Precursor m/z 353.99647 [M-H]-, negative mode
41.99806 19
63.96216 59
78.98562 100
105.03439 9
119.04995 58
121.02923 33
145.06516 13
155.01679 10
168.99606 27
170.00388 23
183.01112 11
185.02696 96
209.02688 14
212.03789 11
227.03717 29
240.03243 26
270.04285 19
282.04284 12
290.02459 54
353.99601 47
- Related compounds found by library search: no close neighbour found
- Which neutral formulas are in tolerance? C12H8ClFN5O3P (0.0 ppm), C9H11FN3O7PS (-0.5 ppm), C9H17ClF2NO3PS2 (-1.9 ppm), C12H15Cl2NO5S (-3.0 ppm); 63 CHNOPSFCl formulas within 5 ppm
- MolecularFormula: C12H15Cl2NO5S
- Label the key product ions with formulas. 185.02696 C8H9O3S-; 78.98562 CH3O2S-; 63.96216 O2S-
- So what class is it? Benzenesulfonyl compounds
- Proper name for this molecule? thiamphenicol
- Give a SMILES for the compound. CS(=O)(=O)c1ccc(C(O)C(CO)NC(=O)C(Cl)Cl)cc1
- Instrument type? Orbitrap ID-X, MSn scans merged into one pseudo-MS2
- Which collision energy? NCE 20/30/40/60 merged
